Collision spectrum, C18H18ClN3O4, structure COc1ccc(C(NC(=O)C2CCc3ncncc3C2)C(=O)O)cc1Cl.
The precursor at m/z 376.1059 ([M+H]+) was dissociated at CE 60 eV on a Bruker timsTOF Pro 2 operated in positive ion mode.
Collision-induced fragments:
79.0550[18] "C6H7+", 106.0657[21] "C7H8N+"
108.0576[32], 131.0610[36] "C8H7N2+"
133.0765[100] "C8H9N2+", 143.0262[21] "C7H8ClO+"
164.0474[18], 171.0213[18] "C8H8ClO2+"
